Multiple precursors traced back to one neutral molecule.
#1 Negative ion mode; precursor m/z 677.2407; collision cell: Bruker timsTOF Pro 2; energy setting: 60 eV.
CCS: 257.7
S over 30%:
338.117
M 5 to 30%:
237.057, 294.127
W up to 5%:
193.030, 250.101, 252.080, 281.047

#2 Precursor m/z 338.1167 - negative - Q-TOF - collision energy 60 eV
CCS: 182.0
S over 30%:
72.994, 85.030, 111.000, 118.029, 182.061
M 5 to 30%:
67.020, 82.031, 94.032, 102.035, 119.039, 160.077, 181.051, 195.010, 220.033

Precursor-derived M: 339.1240 from 677.2407 as [2M-H]-, 339.1240 from 338.1167 as [M-H]-.
Question: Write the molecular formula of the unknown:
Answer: C17H22ClNO4
Question: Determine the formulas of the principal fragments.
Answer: from the [2M-H]- precursor, 338.117 C17H21ClNO4-; 294.127 C16H21ClNO2-
Question: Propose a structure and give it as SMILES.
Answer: CCC(C)C(NC(=O)C1CCC(C(=O)O)O1)c1ccc(Cl)cc1
Question: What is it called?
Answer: rac-(2R,5S)-5-{[1-(4-chlorophenyl)-2-methylbutyl]carbamoyl}oxolane-2-carboxylic acid
